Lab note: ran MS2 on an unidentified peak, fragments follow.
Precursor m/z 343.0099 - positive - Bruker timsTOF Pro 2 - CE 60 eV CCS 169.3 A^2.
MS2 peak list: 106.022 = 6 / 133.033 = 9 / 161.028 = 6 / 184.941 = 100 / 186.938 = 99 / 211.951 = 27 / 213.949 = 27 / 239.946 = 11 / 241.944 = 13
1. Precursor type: [M+H]+
2. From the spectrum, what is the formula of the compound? C13H12BrFN2O3
3. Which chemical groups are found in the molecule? carboxylic acid; amide; benzene ring; indole; aryl fluoride; aryl bromide
4. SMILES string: CCC(NC(=O)c1cc2c(F)c(Br)ccc2[nH]1)C(=O)O
